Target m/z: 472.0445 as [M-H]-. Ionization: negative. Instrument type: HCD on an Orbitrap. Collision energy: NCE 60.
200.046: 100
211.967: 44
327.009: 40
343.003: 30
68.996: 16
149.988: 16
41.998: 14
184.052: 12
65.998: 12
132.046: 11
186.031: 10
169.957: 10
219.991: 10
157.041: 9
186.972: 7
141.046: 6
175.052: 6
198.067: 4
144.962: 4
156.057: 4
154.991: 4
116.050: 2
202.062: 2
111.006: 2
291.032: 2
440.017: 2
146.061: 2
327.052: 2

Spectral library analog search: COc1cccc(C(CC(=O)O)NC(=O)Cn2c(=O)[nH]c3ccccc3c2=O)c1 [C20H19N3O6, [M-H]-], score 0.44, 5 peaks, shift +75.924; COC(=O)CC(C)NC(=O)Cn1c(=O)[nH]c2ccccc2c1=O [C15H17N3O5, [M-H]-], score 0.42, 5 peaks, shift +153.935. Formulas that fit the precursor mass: C22H20NO5PS2 (-0.6 ppm), C20H16Cl2F3N3O3 (-0.6 ppm), C23H13FN5O2PS (+1.3 ppm), C22H15ClF2N3O3P (+2.1 ppm), C15H9F5N9O2P (-4.1 ppm); 200 CHNOPSFCl formulas within 5 ppm. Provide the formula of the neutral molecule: C20H16Cl2F3N3O3. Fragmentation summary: 327.009 C17H9Cl2N2O-; 211.967 C9H4Cl2NO-; 200.046 C10H6N3O2-; 68.996 CF3-; 41.998 CNO-. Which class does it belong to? Benzenoids > Benzene and substituted derivatives > Benzoic acids and derivatives. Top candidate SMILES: CON=CNC(=O)c1ccc(C2=NOC(c3cc(Cl)cc(Cl)c3)(C(F)(F)F)C2)cc1C. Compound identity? Fluxametamide.
